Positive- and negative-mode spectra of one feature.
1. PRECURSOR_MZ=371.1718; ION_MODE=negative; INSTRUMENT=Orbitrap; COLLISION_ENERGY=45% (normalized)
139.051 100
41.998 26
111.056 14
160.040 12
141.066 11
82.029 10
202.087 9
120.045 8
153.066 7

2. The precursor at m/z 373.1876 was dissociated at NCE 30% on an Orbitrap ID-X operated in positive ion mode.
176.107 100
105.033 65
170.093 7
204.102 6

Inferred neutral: 372.1791 from 371.1718 as [M-H]-; 372.1803 from 373.1876 as [M+H]+
Formula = C19H24N4O4
Fragments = from the [M+H]+ precursor, 204.102 C12H14NO2+, 176.107 C11H14NO+, 170.093 C7H12N3O2+, 105.033 C7H5O+
Smiles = CC(C)C(NC(=O)c1ccccc1)C(=O)NCc1cc(=O)n(C)c(=O)n1C
